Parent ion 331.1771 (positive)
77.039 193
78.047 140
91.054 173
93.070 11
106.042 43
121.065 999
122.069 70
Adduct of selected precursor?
[M+H]+
Write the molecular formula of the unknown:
C17H22N4O3
Assigned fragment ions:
121.065 C8H9O+, 106.042 C5H4N3+, 91.054 C7H7+, 78.047 C6H6+, 77.039 C6H5+
What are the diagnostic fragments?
121.065 = methoxybenzyl, 91.054 = benzyl/tropylium, 77.039 = phenyl
Substructure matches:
methoxy; urea; benzene ring; morpholine; pyrazole
Enter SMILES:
COc1ccc(Cn2ccc(NC(=O)N3CCOC(C)C3)n2)cc1
Instrument:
Bruker timsTOF Pro 2
CE:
60 eV
Collision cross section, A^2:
184.5
